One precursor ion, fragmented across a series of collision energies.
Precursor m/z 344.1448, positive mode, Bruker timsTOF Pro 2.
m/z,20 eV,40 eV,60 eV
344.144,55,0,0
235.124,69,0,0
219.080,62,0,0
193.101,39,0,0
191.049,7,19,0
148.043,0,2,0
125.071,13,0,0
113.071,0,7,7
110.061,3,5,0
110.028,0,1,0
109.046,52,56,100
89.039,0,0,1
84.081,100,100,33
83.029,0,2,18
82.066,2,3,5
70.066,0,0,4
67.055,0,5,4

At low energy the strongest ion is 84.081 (C5H10N+), but at high energy 109.046 (C7H6F+) outgrows it.
Adduct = [M+H]+
Fragments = 235.124 C13H16FN2O+, 219.080 C8H15N2O3S+, 125.071 C6H9N2O+, 109.046 C7H6F+, 84.081 C5H10N+
Formula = C15H22FN3O3S
Smiles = CN(C1CCN(C(=O)NCc2ccc(F)cc2)CC1)S(C)(=O)=O
